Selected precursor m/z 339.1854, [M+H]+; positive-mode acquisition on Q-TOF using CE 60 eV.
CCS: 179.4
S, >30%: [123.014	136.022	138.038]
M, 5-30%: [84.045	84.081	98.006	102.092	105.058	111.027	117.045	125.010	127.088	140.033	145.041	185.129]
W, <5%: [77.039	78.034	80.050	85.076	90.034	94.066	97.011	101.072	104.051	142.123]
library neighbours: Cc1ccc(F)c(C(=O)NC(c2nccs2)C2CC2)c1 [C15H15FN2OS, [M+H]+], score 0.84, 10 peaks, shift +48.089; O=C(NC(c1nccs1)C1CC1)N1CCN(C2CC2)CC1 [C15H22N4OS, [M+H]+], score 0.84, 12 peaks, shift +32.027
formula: C16H26N4O2S
fragments: 138.038 C7H8NS+; 136.022 C7H6NS+; 127.088 C6H11N2O+; 123.014 C6H5NS+; 98.006 C4H4NS+
rdbe: 6
smiles: C(=O)(NCC(C)N1CCOCC1C)NC(c1nccs1)C1CC1
name: 3-[cyclopropyl(1,3-thiazol-2-yl)methyl]-1-[2-(3-methylmorpholin-4-yl)propyl]urea
